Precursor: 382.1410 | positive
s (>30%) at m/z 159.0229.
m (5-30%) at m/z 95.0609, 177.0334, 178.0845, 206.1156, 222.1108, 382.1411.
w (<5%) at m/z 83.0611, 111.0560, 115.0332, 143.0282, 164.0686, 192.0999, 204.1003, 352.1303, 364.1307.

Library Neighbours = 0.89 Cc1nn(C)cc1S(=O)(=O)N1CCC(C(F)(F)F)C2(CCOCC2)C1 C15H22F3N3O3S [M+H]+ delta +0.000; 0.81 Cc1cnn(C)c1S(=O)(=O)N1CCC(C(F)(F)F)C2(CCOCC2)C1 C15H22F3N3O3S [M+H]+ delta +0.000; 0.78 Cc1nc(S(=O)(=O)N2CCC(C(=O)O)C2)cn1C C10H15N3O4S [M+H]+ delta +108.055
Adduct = [M+H]+
Formula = C15H22F3N3O3S
Groups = sulfonamide; piperidine; imidazole; trifluoromethyl
Smiles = Cc1nc(S(=O)(=O)N2CCC(C(F)(F)F)C3(CCOCC3)C2)cn1C
Instrument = Bruker timsTOF Pro 2
Collision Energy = 40 eV
Ccs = 185.3
